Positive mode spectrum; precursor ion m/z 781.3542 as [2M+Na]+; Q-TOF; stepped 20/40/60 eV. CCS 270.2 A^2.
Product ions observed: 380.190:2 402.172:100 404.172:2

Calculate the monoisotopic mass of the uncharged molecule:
379.1817
What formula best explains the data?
C20H29NO4S
